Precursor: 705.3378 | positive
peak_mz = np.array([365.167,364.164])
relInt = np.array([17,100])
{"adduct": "[2M+Na]+", "formula": "C19H23N3O3", "precursor_ion": "C38H46N6NaO6+", "instrument": "Bruker timsTOF Pro 2", "collision_energy": "20 eV", "ccs": "259.2"}
